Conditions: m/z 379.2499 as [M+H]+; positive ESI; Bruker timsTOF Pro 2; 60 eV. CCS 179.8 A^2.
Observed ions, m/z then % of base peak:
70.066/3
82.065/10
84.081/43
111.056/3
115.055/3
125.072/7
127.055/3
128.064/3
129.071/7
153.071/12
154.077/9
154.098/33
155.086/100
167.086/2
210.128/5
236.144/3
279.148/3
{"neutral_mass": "378.2420", "precursor_ion": "C23H31N4O+", "diagnostic_ions": "84.081 = tetrahydropyridinium (piperidine type)", "formula": "C23H30N4O", "groups": "secondary amine, tertiary amine, urea, benzene ring, piperidine", "smiles": "C12CCN(CCc3ccc4ccccc4c3)CC1NC(=O)N2C1CCNCC1"}
